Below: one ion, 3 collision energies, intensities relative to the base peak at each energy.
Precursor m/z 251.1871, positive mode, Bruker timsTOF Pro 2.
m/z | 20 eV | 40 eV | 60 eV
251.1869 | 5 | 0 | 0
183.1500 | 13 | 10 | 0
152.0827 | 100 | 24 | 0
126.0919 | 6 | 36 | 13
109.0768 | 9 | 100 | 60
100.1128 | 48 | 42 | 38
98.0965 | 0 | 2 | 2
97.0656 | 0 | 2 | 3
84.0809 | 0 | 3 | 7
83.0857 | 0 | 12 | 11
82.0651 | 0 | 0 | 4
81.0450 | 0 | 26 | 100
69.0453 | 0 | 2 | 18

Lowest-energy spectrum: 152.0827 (C7H10N3O+) on top. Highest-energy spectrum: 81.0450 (C4H5N2+) on top.
Adduct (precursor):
[M+H]+
Which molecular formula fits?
C13H22N4O
SMILES:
CC1CCN(C(=O)NCCCn2cccn2)CC1
